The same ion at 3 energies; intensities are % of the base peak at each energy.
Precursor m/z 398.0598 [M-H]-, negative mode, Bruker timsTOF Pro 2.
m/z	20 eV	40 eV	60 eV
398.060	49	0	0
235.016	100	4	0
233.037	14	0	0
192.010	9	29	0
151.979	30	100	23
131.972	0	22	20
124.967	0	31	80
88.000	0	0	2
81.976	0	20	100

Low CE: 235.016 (C8H6F3N2OS-) most intense. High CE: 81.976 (C3NS-) most intense.
{"fragments": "235.016 C8H6F3N2OS-, 192.010 C7H5F3NS-, 151.979 C4HF3NS-, 131.972 C4F2NS-, 81.976 C3NS-", "formula": "C17H13F4N3O2S", "smiles": "CCC(NC(=O)c1cc(-c2ccccc2F)no1)c1nc(C(F)(F)F)cs1"}
